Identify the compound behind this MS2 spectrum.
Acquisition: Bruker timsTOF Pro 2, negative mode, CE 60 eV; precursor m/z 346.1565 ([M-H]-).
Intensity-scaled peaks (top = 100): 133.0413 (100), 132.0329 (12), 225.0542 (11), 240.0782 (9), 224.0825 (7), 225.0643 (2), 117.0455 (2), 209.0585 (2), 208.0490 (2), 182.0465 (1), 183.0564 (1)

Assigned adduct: [M-H]-. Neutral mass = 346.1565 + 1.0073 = 347.1638 Da.
Only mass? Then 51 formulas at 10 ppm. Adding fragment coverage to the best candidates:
C14H21N9S -0.8 ppm, 100%
C21H21N3O2 +1.2 ppm, 99%
C18H22FN3O3 -2.1 ppm, 99%
C14H18FN9O +5.6 ppm, 100%
No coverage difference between C21H21N3O2 and C14H21N9S was observed; formula = C21H21N3O2 (+1.2 ppm, RDBE 13).
Sub-formulas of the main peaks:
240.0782 C13H10N3O2-, loss of C8H10
225.0542 C12H7N3O2-, loss of C9H13
224.0825 C13H10N3O-, loss of C8H10O
133.0413 C7H5N2O-, loss of C14H15NO
132.0329 C7H4N2O-, loss of C14H16NO
Pieces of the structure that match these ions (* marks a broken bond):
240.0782 *Nc1ccccc1NC(=O)c1ccc(=O)n(C)c1
225.0542 *Nc1ccccc1NC(=O)c1ccc(=O)n(*)c1
133.0413 *Nc1ccccc1NC(*)=O
132.0329 *Nc1ccccc1NC(*)=O
Best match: 1-methyl-N-(2-{[(2-methylphenyl)methyl]amino}phenyl)-6-oxo-1,6-dihydropyridine-3-carboxamide (C21H21N3O2), SMILES c1(C)ccccc1CNc1ccccc1NC(=O)c1ccc(=O)n(C)c1
Isomers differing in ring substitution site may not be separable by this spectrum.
